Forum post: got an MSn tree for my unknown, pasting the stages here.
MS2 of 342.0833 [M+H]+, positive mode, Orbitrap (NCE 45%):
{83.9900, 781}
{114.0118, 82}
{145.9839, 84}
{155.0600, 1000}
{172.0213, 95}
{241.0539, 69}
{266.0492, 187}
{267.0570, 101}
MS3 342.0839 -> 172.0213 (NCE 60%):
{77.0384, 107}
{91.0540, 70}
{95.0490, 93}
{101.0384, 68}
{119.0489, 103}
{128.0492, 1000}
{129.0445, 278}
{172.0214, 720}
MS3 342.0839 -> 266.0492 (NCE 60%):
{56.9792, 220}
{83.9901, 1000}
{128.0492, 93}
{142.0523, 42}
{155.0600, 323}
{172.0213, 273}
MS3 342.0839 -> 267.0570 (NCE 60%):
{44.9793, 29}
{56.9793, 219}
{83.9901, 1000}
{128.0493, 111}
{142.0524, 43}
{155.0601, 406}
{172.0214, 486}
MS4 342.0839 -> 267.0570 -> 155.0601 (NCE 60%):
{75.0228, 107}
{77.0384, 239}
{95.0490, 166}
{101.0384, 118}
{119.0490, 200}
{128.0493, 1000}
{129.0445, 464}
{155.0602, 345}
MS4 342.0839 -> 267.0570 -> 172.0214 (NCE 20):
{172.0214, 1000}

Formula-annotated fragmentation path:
C16H16N5S2+ -(C3H8S)-> C13H8N5S+
C16H16N5S2+ -(C3H7S)-> C13H9N5S+
- Based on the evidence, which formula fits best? C16H15N5S2
- 2D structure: CC(C)SCc1nnc2sc(-c3cccc4cccnc34)nn12
